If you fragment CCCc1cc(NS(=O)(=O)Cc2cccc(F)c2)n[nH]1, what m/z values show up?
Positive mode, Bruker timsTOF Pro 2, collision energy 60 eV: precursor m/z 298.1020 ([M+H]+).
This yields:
83.029 38
89.039 5 C7H5+
96.056 11 C4H6N3+
97.064 4
109.045 100 C7H6F+
130.007 3 C3H4N3OS+
CCS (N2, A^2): 163.8
